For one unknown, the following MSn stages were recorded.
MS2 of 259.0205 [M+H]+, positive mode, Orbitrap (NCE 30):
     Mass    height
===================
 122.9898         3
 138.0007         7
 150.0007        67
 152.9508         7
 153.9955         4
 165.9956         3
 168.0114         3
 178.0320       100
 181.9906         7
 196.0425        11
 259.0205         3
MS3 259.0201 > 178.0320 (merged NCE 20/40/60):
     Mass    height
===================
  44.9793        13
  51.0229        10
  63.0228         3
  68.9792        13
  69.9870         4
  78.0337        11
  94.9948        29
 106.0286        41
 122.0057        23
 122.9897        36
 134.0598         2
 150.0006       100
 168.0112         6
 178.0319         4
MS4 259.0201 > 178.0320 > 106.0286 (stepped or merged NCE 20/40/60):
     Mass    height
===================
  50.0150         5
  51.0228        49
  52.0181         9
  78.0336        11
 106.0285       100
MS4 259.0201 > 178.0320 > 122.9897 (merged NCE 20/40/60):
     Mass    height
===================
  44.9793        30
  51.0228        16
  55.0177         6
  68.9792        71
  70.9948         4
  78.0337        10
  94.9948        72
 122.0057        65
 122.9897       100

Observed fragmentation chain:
C9H11N2O3S2+ -(H3NO2S)-> C9H8NOS+ -(C3H5N)-> C6H3OS+
formula: C9H10N2O3S2
class: Organoheterocyclic compounds / Benzothiazoles
smiles: CCOc1ccc2nc(S(N)(=O)=O)sc2c1
name: ethoxzolamide
